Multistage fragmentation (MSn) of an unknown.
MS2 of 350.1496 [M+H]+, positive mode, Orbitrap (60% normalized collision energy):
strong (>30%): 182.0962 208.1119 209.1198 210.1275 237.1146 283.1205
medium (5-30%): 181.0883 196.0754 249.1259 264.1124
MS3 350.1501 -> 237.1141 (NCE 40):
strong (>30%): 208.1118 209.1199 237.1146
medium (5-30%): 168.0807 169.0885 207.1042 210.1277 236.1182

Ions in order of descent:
C20H20N3O3+ -(C4H5N2O2)-> C16H15NO+
1. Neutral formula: C20H19N3O3
2. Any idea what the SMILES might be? O=C(O)C1CCOC1c1cncc(-c2cccc(Cn3cccn3)c2)c1
